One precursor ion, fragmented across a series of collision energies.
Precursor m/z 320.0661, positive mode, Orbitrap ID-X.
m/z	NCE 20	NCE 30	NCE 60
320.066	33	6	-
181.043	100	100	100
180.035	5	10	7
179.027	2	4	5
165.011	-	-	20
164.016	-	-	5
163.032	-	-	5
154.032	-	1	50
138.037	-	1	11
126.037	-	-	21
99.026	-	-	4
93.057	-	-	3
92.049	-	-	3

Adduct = [M+H]+
Fragments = 181.043 C8H9N2OS+, 165.011 C7H5N2OS+
Formula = C15H11F2N3OS
Smiles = Cc1sc2ncn(N=Cc3c(F)cccc3F)c(=O)c2c1C
